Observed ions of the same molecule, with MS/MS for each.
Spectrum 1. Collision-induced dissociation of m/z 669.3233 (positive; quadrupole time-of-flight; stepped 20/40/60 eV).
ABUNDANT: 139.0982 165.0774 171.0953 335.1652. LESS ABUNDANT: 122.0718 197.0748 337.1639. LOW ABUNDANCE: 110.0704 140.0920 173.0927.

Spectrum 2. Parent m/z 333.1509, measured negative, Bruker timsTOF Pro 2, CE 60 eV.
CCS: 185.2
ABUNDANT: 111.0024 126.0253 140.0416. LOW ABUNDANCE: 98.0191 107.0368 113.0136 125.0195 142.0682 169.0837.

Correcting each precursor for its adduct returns 334.1580 from 669.3233 as [2M+H]+; 334.1582 from 333.1509 as [M-H]-.
Neutral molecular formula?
C15H22N6OS
Which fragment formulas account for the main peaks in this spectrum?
from the [M-H]- precursor, 140.0416 C6H8N2S-; 126.0253 C5H6N2S-; 125.0195 C5H5N2S-
Enter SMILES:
CCCc1nc(NC(=O)NCc2nnc3n2CCC3)sc1CC
